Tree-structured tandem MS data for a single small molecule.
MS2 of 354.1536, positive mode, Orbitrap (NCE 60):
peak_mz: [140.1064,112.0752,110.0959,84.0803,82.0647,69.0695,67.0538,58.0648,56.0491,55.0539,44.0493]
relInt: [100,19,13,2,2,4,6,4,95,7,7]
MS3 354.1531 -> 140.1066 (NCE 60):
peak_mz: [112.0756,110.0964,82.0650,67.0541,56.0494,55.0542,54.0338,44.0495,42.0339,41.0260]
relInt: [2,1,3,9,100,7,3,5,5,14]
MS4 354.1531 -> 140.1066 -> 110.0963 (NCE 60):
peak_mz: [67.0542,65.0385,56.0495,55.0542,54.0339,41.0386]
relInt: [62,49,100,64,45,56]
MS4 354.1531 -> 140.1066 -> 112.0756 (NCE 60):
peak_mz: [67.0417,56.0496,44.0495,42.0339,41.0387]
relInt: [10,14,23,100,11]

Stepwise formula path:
C16H19F3N5O+ -(C8H5F3N4)-> C8H14NO+ -(CH2O)-> C7H12N+
C16H19F3N5O+ -(C8H5F3N4)-> C8H14NO+ -(C2H4)-> C6H10NO+
Ionized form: [M+H]+. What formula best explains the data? C16H18F3N5O. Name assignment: 8-({1-[4-(trifluoromethyl)phenyl]-1H-1,2,3,4-tetrazol-5-yl}methyl)-5-oxa-8-azaspiro[3.5]nonane. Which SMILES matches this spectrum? FC(F)(F)c1ccc(-n2nnnc2CN2CCOC3(CCC3)C2)cc1.
